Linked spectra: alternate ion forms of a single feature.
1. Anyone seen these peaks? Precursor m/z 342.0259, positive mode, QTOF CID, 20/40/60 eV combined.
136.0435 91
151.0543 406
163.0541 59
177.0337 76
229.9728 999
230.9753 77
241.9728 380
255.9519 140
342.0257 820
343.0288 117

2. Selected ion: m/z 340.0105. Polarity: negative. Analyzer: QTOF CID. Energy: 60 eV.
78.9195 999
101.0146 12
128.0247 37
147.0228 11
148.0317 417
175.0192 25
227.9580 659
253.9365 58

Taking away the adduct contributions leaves 341.0186 from 342.0259 as [M+H]+, 341.0178 from 340.0105 as [M-H]-.
- Write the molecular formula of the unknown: C13H13BrFN3O2
- Which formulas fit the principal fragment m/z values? from the [M+H]+ precursor, 255.9519 C8H4BrFN3O+; 241.9728 C8H6BrFN3+; 229.9728 C7H6BrFN3+; 136.0435 C7H5FN2+
- Resolved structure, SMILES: c1(Br)cc2nc(NC(=O)C3CCCOC3)[nH]c2cc1F
